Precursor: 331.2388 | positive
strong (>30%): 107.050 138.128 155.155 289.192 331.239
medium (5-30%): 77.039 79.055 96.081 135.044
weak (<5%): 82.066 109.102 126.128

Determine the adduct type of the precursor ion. [M+H]+. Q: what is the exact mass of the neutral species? 330.2307. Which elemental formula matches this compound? C20H30N2O2. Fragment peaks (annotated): 289.192 C17H25N2O2+, 155.155 C9H19N2+, 107.050 C7H7O+. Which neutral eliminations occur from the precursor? C3H6 (propene) to 289.192. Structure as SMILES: N1CCC2(CC1)CC(C)N(C(=O)Cc1ccccc1OC(C)C)C2. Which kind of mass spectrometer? Bruker timsTOF Pro 2. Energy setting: stepped 20/40/60 eV. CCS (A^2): 183.9.
